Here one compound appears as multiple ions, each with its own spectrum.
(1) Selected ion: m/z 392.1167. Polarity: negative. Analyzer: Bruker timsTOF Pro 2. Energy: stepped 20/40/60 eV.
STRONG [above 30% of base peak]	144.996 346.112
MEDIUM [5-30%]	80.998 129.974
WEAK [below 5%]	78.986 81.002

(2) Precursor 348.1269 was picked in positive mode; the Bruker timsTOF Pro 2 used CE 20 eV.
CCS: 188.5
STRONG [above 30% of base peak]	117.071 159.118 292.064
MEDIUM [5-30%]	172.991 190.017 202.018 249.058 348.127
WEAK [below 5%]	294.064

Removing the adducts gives 347.1185 from 392.1167 as [M+HCOO]-, 347.1196 from 348.1269 as [M+H]+.
{"formula": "C18H21NO4S", "fragments": "from the [M+HCOO]- precursor, 346.112 C18H20NO4S-; 144.996 C5H5O3S-; 129.974 C4H2O3S-", "name": "N-[(2,2-dimethyl-1-phenylcyclopropyl)methyl]-5-methanesulfonylfuran-2-carboxamide", "smiles": "CC1(C)CC1(CNC(=O)c1ccc(S(C)(=O)=O)o1)c1ccccc1"}
